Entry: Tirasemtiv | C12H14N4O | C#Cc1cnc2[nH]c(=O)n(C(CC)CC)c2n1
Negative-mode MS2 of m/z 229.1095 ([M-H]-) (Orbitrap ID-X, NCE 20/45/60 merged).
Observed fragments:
<peaks>
229.109 1.00 C12H13N4O-
159.031 0.61 C7H3N4O-
158.023 0.16 C7H2N4O-
185.046 0.12 C9H5N4O-
171.031 0.08 C8H3N4O-
143.036 0.07 C7H3N4-
130.028 0.06 C6H2N4-
89.014 0.06
116.025 0.06
108.020 0.04
41.998 0.04 CNO-
65.014 0.04
115.017 0.03
</peaks>
